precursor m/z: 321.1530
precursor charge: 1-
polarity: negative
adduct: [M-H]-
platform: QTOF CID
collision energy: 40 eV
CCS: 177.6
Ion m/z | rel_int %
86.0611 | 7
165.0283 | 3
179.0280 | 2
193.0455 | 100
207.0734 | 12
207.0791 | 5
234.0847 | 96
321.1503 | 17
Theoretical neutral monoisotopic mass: 322.1605. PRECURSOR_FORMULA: C16H19F2N4O-. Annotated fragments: 234.0847 C12H10F2N3-; 207.0734 C11H9F2N2-; 86.0611 C4H8NO-. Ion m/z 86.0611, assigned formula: C4H8NO-. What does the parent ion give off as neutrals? C4H9NO (morpholine) to 234.0847. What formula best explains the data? C16H20F2N4O. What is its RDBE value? 8. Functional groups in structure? tertiary amine; aniline nitrogen; benzene ring; morpholine; aryl fluoride. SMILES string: Fc1cc2nc(NCC(C)(C)N3CCOCC3)cnc2cc1F.
